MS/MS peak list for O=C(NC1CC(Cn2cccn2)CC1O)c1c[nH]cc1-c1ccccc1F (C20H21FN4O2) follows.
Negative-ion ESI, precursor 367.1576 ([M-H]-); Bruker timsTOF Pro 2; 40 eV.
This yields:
<pre>
140.0505   0.03 "C10H6N-"
160.0566   1.00 "C10H7FN-"
183.0559   0.09 "C11H7N2O-"
185.0519   0.06 "C11H6FN2-"
329.1394   0.02 "C20H17N4O-"
</pre>
Collision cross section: 189.1
